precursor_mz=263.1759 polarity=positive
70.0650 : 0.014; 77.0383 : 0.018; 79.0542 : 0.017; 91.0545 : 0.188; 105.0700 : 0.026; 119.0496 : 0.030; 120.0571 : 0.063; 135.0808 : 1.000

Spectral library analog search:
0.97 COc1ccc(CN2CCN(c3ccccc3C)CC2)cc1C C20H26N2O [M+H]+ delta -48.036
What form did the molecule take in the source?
[M+H]+
Theoretical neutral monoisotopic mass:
262.1681
Top-ranked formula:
C15H22N2O2
Which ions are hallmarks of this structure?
91.0545 = benzyl/tropylium
Best-matching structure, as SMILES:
COc1ccc(CN(C)C(=O)C2CCCN2)cc1C
MS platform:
Bruker timsTOF Pro 2
Energy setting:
20/40/60 eV combined
Collision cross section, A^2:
168.0
